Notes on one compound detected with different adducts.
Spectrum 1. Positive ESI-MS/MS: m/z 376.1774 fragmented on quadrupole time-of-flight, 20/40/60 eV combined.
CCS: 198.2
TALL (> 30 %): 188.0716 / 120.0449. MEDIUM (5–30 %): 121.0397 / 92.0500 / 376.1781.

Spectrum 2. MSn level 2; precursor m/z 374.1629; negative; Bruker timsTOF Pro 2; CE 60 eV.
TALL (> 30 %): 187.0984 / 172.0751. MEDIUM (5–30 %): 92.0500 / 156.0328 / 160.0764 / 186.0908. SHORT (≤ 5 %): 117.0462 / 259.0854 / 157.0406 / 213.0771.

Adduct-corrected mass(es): 375.1701 from 376.1774 as [M+H]+, 375.1702 from 374.1629 as [M-H]-.
Candidate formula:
C21H21N5O2
Main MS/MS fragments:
from the [M-H]- precursor, 187.0984 C10H11N4-, 172.0751 C11H10NO-, 160.0764 C10H10NO-, 117.0462 C7H5N2-, 92.0500 C6H6N-
Structural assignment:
c1(-c2nc(CC)n[nH]2)ccccc1NC(=O)c1ccc(NC(=O)C2CC2)cc1
